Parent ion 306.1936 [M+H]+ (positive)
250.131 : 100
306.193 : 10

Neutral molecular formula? C15H23N5O2
Annotated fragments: 250.131 C11H16N5O2+
Substructure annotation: morpholine; pyrazole; pyrimidine
Predicted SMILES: CC(C)(C)n1ncc2c(=O)[nH]c(N3CCOC(C)(C)C3)nc21
MS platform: Bruker timsTOF Pro 2
CE: 20 eV
Collision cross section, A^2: 175.5
